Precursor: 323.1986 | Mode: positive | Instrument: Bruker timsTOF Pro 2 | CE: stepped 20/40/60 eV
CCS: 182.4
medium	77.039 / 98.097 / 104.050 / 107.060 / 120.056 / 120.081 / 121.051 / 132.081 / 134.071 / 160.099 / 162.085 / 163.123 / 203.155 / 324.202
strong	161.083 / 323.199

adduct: [M+H]+
formula: C18H22N6
smiles: CC(CN1CCN(c2ccccc2)CC1)Nc1nccnc1C#N
